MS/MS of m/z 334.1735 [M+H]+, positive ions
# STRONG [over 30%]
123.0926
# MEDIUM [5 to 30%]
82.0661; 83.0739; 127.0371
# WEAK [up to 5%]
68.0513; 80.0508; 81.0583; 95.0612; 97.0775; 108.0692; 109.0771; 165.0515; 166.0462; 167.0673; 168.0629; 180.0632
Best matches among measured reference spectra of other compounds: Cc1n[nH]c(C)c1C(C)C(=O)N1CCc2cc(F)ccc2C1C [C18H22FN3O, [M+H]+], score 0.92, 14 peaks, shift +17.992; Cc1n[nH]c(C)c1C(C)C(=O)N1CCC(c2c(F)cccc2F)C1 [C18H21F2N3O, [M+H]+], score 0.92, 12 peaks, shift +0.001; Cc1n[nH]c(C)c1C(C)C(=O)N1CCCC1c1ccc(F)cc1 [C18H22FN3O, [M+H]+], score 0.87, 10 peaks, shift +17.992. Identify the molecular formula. C18H21F2N3O. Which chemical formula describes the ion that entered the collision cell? C18H22F2N3O+. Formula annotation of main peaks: 127.0371 C7H5F2+, 83.0739 C5H9N+, 82.0661 C5H8N+. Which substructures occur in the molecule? amide, benzene ring, pyrazole, aryl fluoride. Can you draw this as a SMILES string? O=C(C(C)c1c(C)n[nH]c1C)N1CCc2c(F)cc(F)cc2C1C. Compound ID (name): 1-(5,7-difluoro-1-methyl-1,2,3,4-tetrahydroisoquinolin-2-yl)-2-(3,5-dimethyl-1H-pyrazol-4-yl)propan-1-one. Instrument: Bruker timsTOF Pro 2. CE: 60 eV. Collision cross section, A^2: 185.7.
